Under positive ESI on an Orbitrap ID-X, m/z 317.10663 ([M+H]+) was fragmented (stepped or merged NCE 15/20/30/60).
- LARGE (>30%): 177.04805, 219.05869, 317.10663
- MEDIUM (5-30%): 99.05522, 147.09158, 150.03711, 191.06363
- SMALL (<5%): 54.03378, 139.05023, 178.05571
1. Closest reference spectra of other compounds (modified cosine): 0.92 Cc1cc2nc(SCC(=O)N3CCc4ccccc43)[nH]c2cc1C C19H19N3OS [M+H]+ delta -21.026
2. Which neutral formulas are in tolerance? C15H16N4O2S (-0.1 ppm), C14H18ClFN2O3 (+1.1 ppm), C12H22F2O3S2 (+4.8 ppm); 29 CHNOPSFCl formulas within 5 ppm
3. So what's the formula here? C15H16N4O2S
4. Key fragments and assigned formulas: 219.05869 C11H11N2OS+; 191.06363 C10H11N2S+; 177.04805 C9H9N2S+; 147.09158 C9H11N2+; 99.05522 C4H7N2O+
5. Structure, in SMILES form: Cc1cc(NC(=O)CSc2nc3cc(C)c(C)cc3[nH]2)no1
6. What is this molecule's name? 2-[(5,6-dimethyl-1H-benzimidazol-2-yl)sulfanyl]-N-(5-methyl-1,2-oxazol-3-yl)acetamide
